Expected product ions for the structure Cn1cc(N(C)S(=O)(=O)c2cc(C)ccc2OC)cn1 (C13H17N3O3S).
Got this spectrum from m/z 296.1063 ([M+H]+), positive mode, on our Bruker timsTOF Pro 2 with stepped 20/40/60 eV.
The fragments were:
69.046: 10 <C3H5N2+> | 83.061: 15 <C4H7N2+> | 84.069: 8 | 91.055: 6 <C7H7+> | 93.046: 3 <C5H5N2+> | 96.056: 13 <C4H6N3+> | 110.072: 100 <C5H8N3+> | 111.080: 79 | 296.107: 19 <C13H18N3O3S+>
Ion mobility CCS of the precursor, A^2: 167.6
